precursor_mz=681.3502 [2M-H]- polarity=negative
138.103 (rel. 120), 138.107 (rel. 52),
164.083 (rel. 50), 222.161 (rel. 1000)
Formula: C16H27N3O3S
Smiles: CC(C)CC(=O)Nc1cc(C(C)(C)C)nn1C1CCS(=O)(=O)C1
Instrument: Bruker timsTOF Pro 2
Collision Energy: 60 eV
Ccs: 265.4
